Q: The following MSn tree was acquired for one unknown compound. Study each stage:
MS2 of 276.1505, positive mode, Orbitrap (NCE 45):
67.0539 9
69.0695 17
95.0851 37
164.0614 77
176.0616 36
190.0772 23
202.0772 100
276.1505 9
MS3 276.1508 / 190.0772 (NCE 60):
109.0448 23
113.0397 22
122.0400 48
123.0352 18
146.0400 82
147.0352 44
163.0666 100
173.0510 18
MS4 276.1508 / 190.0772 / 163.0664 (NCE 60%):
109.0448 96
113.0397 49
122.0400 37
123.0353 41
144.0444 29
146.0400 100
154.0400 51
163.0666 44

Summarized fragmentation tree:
C15H19FN3O+, minus C5H10O gives C10H9FN3+, minus CHN gives C9H8FN2+
adduct: [M+H]+
formula: C15H18FN3O
smiles: CC1(C)CCC(CNc2ncnc3ccc(F)cc23)O1
